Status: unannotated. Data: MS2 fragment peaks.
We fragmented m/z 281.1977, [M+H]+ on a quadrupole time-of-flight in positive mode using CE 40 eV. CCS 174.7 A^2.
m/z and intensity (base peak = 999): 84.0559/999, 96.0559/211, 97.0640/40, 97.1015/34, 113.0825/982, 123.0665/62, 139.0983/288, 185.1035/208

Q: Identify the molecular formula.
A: C14H24N4O2
Q: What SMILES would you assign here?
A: CC(OC1CCCCCC1)C(=O)NCc1nncn1C
